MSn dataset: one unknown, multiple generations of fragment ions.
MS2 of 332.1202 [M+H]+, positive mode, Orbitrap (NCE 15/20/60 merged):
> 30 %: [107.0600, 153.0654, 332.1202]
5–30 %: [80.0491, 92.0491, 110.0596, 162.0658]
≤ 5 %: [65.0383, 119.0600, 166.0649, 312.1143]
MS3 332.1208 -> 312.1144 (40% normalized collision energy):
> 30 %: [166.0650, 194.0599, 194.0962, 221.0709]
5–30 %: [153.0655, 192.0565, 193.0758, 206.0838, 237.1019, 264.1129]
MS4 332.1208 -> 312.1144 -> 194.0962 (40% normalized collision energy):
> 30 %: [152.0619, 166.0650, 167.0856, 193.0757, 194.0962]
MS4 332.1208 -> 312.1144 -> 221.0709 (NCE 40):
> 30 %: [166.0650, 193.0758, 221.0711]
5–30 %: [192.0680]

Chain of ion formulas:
C17H16F2N3O2+ -(FH)-> C17H15FN3O2+
State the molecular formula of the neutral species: C17H15F2N3O2. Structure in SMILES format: c1cc(OC(F)F)cc(C(C)NC(=O)c2ccc3cncn3c2)c1.
